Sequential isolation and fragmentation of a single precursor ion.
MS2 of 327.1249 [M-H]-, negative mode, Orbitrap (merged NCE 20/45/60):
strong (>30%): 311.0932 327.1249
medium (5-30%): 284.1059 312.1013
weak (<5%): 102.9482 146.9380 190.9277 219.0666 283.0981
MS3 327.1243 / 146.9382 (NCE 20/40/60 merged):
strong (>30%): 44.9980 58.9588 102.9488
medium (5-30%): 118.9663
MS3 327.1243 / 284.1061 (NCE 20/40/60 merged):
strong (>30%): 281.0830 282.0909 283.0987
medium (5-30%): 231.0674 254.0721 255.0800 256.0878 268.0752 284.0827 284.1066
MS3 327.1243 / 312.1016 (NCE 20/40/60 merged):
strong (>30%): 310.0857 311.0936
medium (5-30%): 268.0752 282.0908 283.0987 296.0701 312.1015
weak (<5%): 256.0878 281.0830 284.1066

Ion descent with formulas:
C20H15N4O-, minus CH3 gives C19H12N4O-
Formula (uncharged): C20H16N4O. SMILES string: COc1cccc(Nc2cc(C)c(C#N)c3nc4ccccc4n23)c1.
